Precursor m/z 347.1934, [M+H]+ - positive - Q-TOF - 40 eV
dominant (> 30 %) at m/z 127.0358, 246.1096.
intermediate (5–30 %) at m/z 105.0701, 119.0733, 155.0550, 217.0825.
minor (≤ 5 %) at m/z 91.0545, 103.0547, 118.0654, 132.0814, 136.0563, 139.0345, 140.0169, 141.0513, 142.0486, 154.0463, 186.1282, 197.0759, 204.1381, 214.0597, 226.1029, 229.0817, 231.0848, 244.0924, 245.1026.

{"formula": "C20H24F2N2O", "smiles": "OC1CCN(Cc2ccc(CNCc3cc(F)ccc3F)cc2)CC1"}
